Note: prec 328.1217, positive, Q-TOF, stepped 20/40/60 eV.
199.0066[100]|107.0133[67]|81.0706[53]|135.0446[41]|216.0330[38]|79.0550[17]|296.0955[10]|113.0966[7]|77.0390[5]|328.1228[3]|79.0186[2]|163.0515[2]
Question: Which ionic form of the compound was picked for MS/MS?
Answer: [M+H]+
Question: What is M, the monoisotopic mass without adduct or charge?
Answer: 327.1140
Question: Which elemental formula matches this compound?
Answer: C15H21NO5S
Question: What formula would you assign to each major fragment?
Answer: 199.0066 C8H7O4S+, 107.0133 C6H3O2+, 81.0706 C6H9+
Question: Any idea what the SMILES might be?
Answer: COC1CCC(NS(=O)(=O)c2cccc3c2OCCO3)CC1
